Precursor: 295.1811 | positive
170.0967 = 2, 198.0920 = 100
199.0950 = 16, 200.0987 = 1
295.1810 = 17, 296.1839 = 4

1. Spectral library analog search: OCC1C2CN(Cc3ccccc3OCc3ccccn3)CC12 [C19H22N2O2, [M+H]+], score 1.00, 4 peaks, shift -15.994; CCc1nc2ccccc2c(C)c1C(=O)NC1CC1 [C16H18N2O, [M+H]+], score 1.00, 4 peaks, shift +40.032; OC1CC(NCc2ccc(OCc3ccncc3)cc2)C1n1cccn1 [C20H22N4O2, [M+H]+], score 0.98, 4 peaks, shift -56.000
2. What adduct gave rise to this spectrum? [M+H]+
3. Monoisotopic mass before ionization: 294.1732
4. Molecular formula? C19H22N2O
5. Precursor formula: C19H23N2O+
6. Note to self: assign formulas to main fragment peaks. 198.0920 C13H12NO+
7. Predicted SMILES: c1ccc(COc2ccccc2CNC2C3CCCC32)nc1
8. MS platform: Bruker timsTOF Pro 2
9. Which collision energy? 20 eV
10. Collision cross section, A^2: 168.2
